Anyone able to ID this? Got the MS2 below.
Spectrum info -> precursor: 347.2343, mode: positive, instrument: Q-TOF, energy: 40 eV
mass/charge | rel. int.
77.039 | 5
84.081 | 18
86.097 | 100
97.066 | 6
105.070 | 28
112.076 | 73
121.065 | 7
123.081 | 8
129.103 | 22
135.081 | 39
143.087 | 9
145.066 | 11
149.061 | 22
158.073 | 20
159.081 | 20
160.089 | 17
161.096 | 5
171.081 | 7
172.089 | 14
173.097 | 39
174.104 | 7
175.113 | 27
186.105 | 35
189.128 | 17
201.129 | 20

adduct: [M+H]+
formula: C20H30N2O3
smiles: C=C(C)CN(C)C(=O)NCC1(c2cc(C)ccc2OC)CCOCC1
